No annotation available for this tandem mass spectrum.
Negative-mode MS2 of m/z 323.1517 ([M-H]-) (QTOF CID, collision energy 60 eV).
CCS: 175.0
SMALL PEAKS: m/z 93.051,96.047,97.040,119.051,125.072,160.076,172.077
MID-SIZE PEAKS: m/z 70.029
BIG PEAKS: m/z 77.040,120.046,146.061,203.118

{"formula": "C18H20N4O2", "smiles": "O=C(NC1CCN(C(=O)Nc2cccnc2)CC1)c1ccccc1"}
